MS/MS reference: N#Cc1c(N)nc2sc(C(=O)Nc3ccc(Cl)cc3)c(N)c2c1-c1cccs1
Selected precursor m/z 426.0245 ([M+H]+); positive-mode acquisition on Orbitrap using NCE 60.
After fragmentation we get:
 ProductMz    rel_int Annotation
================================
  212.0272         33
  240.0456         74
  243.9987         64
  253.9833         41
  270.0020        100
  271.0097         83
  271.9938         69
  273.0256         52 C12H9N4S2+
